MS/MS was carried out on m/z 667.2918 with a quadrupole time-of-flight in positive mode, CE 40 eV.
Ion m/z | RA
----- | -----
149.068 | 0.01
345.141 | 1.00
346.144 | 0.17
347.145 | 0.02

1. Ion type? [2M+Na]+
2. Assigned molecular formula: C14H21F3N2O3
3. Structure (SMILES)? FC(F)(F)C1CCCC(C(=O)OCC2CCCN2C(N)=O)C1
4. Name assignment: (1-carbamoylpyrrolidin-2-yl)methyl 3-(trifluoromethyl)cyclohexane-1-carboxylate
